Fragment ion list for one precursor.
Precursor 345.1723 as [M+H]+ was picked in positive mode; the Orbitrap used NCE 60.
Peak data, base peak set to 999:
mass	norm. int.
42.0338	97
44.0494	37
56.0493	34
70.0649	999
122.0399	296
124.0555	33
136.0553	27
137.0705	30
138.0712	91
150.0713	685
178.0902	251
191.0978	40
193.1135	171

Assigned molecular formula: C18H21FN4O2
Structure, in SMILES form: CC(=NNC(=O)CN1CCN(c2ccc(F)cc2)CC1)c1ccco1
Any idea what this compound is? 2-[4-(4-fluorophenyl)-1-piperazinyl]-N'-[1-(2-furyl)ethylidene]acetohydrazide
